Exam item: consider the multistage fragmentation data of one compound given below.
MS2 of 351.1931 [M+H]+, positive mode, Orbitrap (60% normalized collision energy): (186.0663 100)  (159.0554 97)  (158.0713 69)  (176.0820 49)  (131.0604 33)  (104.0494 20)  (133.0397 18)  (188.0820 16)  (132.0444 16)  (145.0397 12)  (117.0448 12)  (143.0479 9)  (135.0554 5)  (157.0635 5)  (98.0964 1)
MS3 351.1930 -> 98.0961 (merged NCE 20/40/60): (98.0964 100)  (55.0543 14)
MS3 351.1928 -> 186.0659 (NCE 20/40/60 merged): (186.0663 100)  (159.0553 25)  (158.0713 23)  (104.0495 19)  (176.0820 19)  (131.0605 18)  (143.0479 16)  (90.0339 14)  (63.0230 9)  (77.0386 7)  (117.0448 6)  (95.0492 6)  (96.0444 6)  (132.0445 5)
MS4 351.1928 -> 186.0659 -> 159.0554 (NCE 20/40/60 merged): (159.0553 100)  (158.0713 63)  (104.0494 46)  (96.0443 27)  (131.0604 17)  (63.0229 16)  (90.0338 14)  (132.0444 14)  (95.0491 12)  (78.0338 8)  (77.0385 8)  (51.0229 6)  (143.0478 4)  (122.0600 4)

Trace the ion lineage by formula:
C19H23N6O+ -(C9H15N3)-> C10H8N3O+ -(CHN)-> C9H7N2O+
Give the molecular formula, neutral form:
C19H22N6O
Putative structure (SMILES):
Cn1cc(-c2ncccc2C(=O)N2CCC(c3ccnn3C)CC2)cn1
